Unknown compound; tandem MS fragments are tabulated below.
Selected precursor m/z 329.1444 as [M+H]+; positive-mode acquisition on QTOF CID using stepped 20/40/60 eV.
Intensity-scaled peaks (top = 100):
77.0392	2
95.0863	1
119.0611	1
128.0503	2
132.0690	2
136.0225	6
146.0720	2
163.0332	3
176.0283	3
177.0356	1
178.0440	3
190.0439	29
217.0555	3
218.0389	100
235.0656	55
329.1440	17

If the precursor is [M+H]+, then M = 329.1444 - 1.0073 = 328.1371 Da.
47 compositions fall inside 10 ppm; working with C17H20N4OS (+4.1 ppm; RDBE 10).
Breaking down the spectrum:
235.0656 C10H11N4OS+, loss of C7H10
218.0389 C10H8N3OS+, loss of C7H13N
217.0555 C10H9N4S+, loss of C7H12O
190.0439 C9H8N3S+, loss of C8H13NO
178.0440 C8H8N3S+, loss of C9H13NO
176.0283 C8H6N3S+, loss of C9H15NO
136.0225 C7H6NS+, loss of C10H15N3O
Interpreted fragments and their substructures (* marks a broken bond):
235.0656 *NC(=O)CSc1nncn1-c1ccccc1
218.0389 *C(=O)CSc1nncn1-c1ccccc1
190.0439 *CSc1nncn1-c1ccccc1
178.0440 *Sc1nncn1-c1ccccc1
Matched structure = N-(3-ethylpent-1-yn-3-yl)-2-[(4-phenyl-4H-1,2,4-triazol-3-yl)sulfanyl]acetamide, C17H20N4OS, O=C(CSc1nncn1-c1ccccc1)NC(C#C)(CC)CC
